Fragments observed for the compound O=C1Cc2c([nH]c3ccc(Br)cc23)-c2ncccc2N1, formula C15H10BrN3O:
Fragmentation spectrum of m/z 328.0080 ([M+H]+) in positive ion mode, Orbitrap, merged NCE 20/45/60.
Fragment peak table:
220.087 999
221.095 211
248.082 138
249.090 152
300.013 113
328.008 482
